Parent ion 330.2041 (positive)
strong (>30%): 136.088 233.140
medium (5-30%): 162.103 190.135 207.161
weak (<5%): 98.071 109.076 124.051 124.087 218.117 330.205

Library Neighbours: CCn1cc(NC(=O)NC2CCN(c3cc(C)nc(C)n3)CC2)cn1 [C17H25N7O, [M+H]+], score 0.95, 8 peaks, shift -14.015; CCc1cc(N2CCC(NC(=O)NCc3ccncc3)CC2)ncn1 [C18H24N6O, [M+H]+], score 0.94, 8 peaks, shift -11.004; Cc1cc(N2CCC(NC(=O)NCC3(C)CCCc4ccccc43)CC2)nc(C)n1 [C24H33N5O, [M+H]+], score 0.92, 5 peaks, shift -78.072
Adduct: [M+H]+
Neutral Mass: 329.1964
Formula: C16H23N7O
Smiles: C1CN(c2cc(CC)ncn2)CCC1NC(=O)Nc1cnn(C)c1
Instrument: Bruker timsTOF Pro 2
Collision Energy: 40 eV
Ccs: 187.9
